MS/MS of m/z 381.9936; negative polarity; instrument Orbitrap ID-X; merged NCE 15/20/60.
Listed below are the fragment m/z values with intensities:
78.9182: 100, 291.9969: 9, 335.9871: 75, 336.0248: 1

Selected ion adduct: [M+HCOO]-
Provide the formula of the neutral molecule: C14H12BrNO4
Canonical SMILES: O=C(CCc1ccco1)Nc1cc(Br)cc(C(=O)O)c1
